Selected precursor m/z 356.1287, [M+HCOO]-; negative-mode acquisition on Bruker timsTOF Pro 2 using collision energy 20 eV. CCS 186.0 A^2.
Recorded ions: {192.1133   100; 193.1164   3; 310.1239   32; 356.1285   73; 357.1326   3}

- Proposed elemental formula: C14H21N3O3S
- Interpreted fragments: 310.1239 C14H20N3O3S-; 192.1133 C10H14N3O-
- Predicted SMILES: Cc1c(C(=O)NC2CCCC2)cnn1C1CCS(=O)(=O)C1
